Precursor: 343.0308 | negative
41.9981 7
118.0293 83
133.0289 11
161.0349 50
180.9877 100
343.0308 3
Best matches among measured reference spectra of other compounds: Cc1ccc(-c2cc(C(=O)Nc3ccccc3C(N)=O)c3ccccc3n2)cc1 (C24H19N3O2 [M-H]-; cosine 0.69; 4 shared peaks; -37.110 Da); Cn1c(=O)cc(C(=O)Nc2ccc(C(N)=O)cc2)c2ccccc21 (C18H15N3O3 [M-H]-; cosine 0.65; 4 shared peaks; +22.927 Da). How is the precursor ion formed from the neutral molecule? [M-H]-. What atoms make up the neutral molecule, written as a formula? C17H13ClN2O2S. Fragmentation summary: 180.9877 C9H6ClS-, 161.0349 C8H5N2O2-, 118.0293 C7H4NO-, 41.9981 CNO-. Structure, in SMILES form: Cc1ccc2c(Cl)c(C(=O)NN=Cc3cccc(O)c3)sc2c1. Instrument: Orbitrap ID-X. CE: 30% (normalized).
